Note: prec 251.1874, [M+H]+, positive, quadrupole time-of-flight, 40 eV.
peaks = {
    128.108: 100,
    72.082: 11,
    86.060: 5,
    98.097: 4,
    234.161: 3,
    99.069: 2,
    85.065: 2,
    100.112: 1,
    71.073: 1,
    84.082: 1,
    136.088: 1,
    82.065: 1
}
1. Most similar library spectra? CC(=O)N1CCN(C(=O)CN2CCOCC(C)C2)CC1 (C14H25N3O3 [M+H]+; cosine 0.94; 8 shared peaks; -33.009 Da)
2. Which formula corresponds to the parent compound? C13H22N4O
3. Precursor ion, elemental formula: C13H23N4O+
4. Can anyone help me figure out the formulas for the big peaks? 128.108 C7H14NO+, 98.097 C6H12N+, 86.060 C4H8NO+, 72.082 C4H10N+
5. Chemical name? 4-[(5-cyclopropyl-4-methyl-4H-1,2,4-triazol-3-yl)methyl]-6-methyl-1,4-oxazepane
6. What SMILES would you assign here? n1(C)c(CN2CCOCC(C)C2)nnc1C1CC1
